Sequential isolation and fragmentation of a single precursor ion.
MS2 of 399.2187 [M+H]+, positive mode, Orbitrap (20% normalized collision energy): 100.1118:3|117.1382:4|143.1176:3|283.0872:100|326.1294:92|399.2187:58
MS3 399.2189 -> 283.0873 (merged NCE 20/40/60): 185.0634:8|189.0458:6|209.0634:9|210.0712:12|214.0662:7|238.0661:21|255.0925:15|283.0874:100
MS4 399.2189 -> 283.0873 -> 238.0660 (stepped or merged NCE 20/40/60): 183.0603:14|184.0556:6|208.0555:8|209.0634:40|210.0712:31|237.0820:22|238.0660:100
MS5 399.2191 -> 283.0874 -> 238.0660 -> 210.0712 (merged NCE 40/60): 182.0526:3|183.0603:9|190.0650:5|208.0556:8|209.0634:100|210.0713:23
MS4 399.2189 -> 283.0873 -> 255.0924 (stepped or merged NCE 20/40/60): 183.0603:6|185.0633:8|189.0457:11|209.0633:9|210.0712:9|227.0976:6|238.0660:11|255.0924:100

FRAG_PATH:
C22H28FN4O2+ -(C6H16N2)-> C16H12FN2O2+ -(CH3NO)-> C15H9FNO+ -(CO)-> C14H9FN+
C22H28FN4O2+ -(C6H16N2)-> C16H12FN2O2+ -(CO)-> C15H12FN2O+
formula	C22H27FN4O2
class	Indoles and derivatives / Indolines
smiles	CCN(CC)CCNC(=O)c1c(C)[nH]c(C=C2C(=O)Nc3ccc(F)cc32)c1C
name	Sunitinib
